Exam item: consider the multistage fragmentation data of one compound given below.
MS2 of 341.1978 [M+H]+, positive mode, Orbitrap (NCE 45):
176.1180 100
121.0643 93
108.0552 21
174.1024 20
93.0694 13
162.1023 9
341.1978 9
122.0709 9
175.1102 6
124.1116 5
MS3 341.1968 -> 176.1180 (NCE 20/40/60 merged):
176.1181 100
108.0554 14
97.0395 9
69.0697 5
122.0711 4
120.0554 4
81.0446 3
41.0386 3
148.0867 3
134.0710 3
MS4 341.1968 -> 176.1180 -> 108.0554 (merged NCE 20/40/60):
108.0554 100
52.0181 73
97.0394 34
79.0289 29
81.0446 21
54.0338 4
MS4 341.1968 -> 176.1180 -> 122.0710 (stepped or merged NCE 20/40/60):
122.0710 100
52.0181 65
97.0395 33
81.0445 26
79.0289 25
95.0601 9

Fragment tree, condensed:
C19H25N4O2+ -(C9H11NO2)-> C10H14N3+ -(C5H8)-> C5H6N3+
C19H25N4O2+ -(C9H11NO2)-> C10H14N3+ -(C4H6)-> C6H8N3+
Formula: C19H24N4O2
Smiles: CC(Oc1ccccc1)C(=O)NCC1CCN(c2cnccn2)CC1
